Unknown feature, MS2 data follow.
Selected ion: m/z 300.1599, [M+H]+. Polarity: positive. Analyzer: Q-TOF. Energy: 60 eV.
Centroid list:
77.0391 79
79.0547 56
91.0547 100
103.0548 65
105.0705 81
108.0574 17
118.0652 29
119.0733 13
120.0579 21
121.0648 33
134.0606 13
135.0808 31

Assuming [M+H]+, subtracting the adduct gives 300.1599 - 1.0073 = 299.1526 Da for the neutral.
Candidates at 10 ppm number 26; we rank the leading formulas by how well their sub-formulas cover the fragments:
C11H21N7OS -0.7 ppm, 100%
C18H21NO3 +1.6 ppm, 100%
C15H22FNO4 -2.2 ppm, 100%
Tied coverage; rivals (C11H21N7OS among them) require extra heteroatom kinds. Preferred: C18H21NO3, +1.6 ppm, RDBE 9.
Fragment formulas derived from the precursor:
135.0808 C9H11O+, loss of C9H11NO2
121.0648 C8H9O+, loss of C10H13NO2; methoxybenzyl
105.0705 C8H9+, loss of C10H13NO3
103.0548 C8H7+, loss of C10H15NO3
91.0547 C7H7+, loss of C11H15NO3; benzyl/tropylium
79.0547 C6H7+, loss of C12H15NO3
77.0391 C6H5+, loss of C12H17NO3; phenyl
Parts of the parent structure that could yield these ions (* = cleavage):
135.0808 *CCc1ccc(OC)cc1
105.0705 *CCc1ccc(*)cc1
103.0548 *CCc1ccc(*)cc1
79.0547 *c1ccccc1
The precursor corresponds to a C18H21NO3 species with structure COc1ccc(CCNC(=O)C(OC)c2ccccc2)cc1.
